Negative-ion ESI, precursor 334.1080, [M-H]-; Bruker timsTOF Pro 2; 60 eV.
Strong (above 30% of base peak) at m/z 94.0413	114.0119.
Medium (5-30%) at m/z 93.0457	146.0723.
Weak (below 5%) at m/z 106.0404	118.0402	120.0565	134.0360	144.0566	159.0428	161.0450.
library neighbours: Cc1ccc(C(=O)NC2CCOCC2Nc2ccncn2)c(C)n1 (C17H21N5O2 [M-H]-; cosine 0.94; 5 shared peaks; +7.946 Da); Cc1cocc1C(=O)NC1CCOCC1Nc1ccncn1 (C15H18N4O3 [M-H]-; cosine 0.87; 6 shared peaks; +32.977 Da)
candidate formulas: C15H18ClN5O2 (+1.1 ppm), C11H19FN5O4P (-1.8 ppm), C10H20F3N3O4S (+7.8 ppm); 68 CHNOPSFCl formulas within 10 ppm
formula: C15H18ClN5O2
fragments: 146.0723 C8H8N3-; 114.0119 C5H5ClN-; 94.0413 C4H4N3-
rdbe: 9
smiles: Cn1cc(Cl)cc1C(=O)NC1CCOCC1Nc1ccncn1
